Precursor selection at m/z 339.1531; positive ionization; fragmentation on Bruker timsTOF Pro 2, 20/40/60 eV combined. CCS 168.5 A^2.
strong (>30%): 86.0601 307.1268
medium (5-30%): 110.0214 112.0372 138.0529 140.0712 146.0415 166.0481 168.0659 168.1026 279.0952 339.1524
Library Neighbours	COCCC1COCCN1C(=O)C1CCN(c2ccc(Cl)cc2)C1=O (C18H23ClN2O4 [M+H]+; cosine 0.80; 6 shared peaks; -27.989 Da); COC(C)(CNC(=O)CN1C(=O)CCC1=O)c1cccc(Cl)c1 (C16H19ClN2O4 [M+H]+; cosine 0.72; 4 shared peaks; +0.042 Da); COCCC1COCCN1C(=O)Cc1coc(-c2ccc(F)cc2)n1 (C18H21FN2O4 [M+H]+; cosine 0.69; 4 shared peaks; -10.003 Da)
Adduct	[M+H]+
Formula	C14H21F3N2O4
Fragments	307.1268 C13H18F3N2O3+, 166.0481 C6H7F3NO+, 86.0601 C4H8NO+
Rdbe	4
Groups	amide; lactam; methoxy; morpholine; trifluoromethyl
Name	4-[3-(2-methoxyethyl)morpholine-4-carbonyl]-1-(2,2,2-trifluoroethyl)pyrrolidin-2-one
Smiles	COCCC1COCCN1C(=O)C1CC(=O)N(CC(F)(F)F)C1
